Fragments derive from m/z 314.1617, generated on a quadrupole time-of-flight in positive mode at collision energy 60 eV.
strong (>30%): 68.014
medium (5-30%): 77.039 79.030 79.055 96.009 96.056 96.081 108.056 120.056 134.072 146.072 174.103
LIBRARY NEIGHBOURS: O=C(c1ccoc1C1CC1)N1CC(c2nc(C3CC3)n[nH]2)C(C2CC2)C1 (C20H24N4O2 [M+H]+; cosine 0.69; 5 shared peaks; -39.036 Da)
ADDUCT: [M+H]+
FORMULA: C16H19N5O2
FRAGMENTS: 96.056 C4H6N3+, 96.009 C4H2NO2+, 68.014 C3H2NO+
SMILES: CCc1nocc1C(=O)N1CC2CCC(C1)N2c1ncccn1
